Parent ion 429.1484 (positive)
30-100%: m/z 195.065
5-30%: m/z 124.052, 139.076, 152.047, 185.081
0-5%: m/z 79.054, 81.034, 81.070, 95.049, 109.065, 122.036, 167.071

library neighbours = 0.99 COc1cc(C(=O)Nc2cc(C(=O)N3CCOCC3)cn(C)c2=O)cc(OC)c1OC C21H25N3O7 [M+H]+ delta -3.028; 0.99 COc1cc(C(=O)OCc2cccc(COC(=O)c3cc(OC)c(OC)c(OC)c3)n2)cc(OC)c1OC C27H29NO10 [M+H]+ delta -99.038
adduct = [M+H]+
formula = C22H24N2O5S
precursor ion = C22H25N2O5S+
groups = amide; methoxy; benzene ring; thiazole
smiles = COCCN(C(=O)c1cc(OC)c(OC)c(OC)c1)c1nc(-c2ccccc2)cs1
name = Eact
instrument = Orbitrap ID-X
collision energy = merged NCE 20/30/60
